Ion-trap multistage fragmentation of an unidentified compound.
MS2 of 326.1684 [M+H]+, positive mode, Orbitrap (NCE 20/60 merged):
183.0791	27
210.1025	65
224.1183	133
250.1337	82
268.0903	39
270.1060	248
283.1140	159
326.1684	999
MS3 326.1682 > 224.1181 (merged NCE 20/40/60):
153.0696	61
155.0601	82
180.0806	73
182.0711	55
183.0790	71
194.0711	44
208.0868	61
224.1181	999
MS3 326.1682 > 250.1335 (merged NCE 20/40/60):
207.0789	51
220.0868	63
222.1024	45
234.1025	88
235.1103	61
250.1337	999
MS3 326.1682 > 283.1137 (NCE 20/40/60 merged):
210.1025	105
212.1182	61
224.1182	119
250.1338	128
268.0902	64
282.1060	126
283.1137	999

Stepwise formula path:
C19H24N3S+ -(C3H7)-> C16H17N3S+
Anyone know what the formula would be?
C19H23N3S
Molecular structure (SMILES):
CCCCc1ccc(-c2c(C#N)c(N)nc3c2CCCCC3)s1
Any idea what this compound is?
2-amino-4-(5-butylthiophen-2-yl)-6,7,8,9-tetrahydro-5H-cyclohepta[b]pyridine-3-carbonitrile
